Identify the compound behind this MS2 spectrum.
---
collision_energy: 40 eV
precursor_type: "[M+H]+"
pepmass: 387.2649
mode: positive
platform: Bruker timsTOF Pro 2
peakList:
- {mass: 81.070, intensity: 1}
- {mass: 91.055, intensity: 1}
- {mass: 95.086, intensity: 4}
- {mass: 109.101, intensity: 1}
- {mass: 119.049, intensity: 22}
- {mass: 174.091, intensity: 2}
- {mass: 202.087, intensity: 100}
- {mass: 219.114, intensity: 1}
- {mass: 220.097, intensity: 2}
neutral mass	386.2569
fragments	202.087 C12H12NO2+, 119.049 C8H7O+, 95.086 C7H11+
formula	C23H34N2O3
smiles	CC(C)(C)C1CCC(O)(CNC(=O)c2cccc(CN3CCCC3=O)c2)CC1
